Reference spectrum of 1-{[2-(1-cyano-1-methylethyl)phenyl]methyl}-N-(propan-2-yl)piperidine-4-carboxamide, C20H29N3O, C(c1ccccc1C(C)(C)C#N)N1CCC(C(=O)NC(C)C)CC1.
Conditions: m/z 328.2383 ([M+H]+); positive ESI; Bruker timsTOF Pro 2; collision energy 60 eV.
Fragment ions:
#m/z,Relative intensity,assignment
82.0655,7,C5H8N+
91.0550,78,C7H7+
115.0552,50,C9H7+
117.0582,27,C8H7N+
117.0707,8,C9H9+
118.0655,14,C8H8N+
128.0625,6,C10H8+
129.0704,15,C10H9+
130.0675,9,C9H8N+
131.0865,40,C10H11+
141.0709,10,C11H9+
142.0661,17,C10H8N+
143.0740,100,C10H9N+
157.0891,11,C11H11N+
158.0972,57,C11H12N+
